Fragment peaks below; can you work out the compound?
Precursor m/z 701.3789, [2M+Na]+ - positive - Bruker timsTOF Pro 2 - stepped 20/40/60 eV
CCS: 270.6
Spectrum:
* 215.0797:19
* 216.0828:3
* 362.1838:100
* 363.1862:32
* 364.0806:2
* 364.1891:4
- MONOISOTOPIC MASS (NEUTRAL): 339.1947
- Precursor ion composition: C40H50N6NaO4+
- Top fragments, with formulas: 362.1838 C20H25N3NaO2+; 215.0797 C10H12N2NaO2+
- Write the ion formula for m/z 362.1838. C20H25N3NaO2+
- Formula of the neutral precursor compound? C20H25N3O2
- Rings/DBs: 10
- Please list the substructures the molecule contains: amide; benzene ring; pyrimidine
- Best-matching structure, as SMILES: Cc1ccccc1C1CC1NC(=O)c1c(C)nc(C(C)(C)C)[nH]c1=O
